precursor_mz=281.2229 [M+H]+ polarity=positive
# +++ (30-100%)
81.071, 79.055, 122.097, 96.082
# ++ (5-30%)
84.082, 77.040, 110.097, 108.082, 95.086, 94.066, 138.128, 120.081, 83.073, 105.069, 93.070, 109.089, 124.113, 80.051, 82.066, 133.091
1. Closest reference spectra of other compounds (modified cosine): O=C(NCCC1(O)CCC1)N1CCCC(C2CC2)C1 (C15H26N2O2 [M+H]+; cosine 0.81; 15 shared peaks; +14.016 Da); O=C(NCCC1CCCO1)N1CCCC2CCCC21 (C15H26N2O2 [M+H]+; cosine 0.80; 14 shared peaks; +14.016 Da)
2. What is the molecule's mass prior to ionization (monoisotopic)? 280.2151
3. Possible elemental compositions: C9H28N8S (-0.5 ppm), C16H28N2O2 (+1.9 ppm), C13H29FN2O3 (-2.1 ppm), C11H29ClN6 (+5.0 ppm), C9H25FN8O (+7.5 ppm)
4. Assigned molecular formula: C16H28N2O2
5. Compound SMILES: COC1CCN(C(=O)N2CCCC23CCCCC3)CC1
6. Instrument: Bruker timsTOF Pro 2
7. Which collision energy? 60 eV
8. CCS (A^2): 165.7
